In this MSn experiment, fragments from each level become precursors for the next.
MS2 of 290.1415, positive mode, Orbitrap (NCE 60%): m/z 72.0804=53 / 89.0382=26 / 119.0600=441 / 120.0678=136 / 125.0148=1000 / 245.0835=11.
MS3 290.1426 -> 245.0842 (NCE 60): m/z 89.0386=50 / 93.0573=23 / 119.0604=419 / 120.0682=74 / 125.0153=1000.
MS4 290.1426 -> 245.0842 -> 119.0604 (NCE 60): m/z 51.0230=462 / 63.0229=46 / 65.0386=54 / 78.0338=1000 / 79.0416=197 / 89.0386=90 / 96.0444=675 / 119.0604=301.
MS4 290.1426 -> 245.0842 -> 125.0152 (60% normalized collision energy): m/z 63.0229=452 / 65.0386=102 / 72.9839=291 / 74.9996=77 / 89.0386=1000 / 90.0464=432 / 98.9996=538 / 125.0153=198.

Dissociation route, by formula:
C16H21ClN3+ -(C2H7N)-> C14H14ClN2+ -(C7H7Cl)-> C7H7N2+
C16H21ClN3+ -(C2H7N)-> C14H14ClN2+ -(C7H8N2)-> C7H6Cl+
How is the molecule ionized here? [M+H]+
Neutral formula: C16H20ClN3
Canonical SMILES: CN(C)CCN(Cc1ccc(Cl)cc1)c1ccccn1
Common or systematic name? Chloropyramine
